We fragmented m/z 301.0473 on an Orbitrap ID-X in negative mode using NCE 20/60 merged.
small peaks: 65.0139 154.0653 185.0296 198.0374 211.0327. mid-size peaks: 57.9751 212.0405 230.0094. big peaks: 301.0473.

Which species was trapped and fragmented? [M-H]-. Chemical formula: C15H14N2OS2. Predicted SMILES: CCn1c(=S)[nH]c2scc(-c3ccc(C)cc3)c2c1=O.
